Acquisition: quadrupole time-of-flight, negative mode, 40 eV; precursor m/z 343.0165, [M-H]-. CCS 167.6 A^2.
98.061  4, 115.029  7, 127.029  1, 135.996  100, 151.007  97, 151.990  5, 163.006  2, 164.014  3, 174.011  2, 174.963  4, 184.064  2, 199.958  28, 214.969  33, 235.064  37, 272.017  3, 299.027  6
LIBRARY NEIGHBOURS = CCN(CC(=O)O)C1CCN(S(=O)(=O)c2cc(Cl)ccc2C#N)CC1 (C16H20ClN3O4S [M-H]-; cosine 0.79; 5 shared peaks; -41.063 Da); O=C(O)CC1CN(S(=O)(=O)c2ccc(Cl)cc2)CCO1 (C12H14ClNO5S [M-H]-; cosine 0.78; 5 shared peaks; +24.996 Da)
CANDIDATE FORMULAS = C13H10ClF5O3 (-0.3 ppm), C7H12ClF3N2O8 (+1.0 ppm), C13H13ClN2O5S (+1.2 ppm), C11H15ClFO7P (+2.9 ppm), C7H13F4N2O5PS (+5.5 ppm); 143 CHNOPSFCl formulas within 10 ppm
FORMULA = C13H13ClN2O5S
FRAGMENTS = 214.969 C7H4ClN2O2S-, 199.958 C7H3ClNO2S-, 135.996 C7H3ClN-
RDBE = 8
GROUPS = carboxylic acid; methoxy; nitrile; sulfonamide; benzene ring; pyrrolidine; aryl chloride
SMILES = COC1(C(=O)O)CCN(S(=O)(=O)c2cc(Cl)ccc2C#N)C1
